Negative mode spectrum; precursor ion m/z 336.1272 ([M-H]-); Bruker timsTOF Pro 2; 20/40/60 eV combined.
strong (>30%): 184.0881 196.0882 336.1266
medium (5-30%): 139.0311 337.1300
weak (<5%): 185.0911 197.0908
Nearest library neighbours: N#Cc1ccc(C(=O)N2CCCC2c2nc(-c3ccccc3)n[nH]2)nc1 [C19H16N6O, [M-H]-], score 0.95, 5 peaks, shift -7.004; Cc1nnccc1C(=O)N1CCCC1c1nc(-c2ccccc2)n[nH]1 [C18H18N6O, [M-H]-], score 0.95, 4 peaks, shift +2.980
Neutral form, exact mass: 337.1339
Molecular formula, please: C18H16FN5O
Note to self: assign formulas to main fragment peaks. 196.0882 C12H10N3-; 184.0881 C11H10N3-; 139.0311 C6H4FN2O-
Give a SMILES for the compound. O=C(c1cncc(F)c1)N1CCCC1c1nc(-c2ccccc2)n[nH]1
